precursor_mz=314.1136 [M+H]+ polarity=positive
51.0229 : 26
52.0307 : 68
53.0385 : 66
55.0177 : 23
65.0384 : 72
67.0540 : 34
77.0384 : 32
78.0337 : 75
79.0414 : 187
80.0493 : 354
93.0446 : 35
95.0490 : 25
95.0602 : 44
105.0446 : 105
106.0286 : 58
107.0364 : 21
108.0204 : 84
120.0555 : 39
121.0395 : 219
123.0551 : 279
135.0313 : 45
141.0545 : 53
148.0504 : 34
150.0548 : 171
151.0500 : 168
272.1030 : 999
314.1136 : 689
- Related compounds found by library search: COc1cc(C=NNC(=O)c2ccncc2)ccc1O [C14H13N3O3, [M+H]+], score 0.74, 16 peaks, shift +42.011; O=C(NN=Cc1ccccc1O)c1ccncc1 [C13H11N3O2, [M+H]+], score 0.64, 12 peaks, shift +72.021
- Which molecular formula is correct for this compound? C16H15N3O4
- Suggested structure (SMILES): COc1cc(C=NNC(=O)c2ccncc2)ccc1OC(C)=O
- Which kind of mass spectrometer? Orbitrap ID-X, MSn scans merged into one pseudo-MS2
- Collision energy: stepped or merged NCE 20/30/40/60
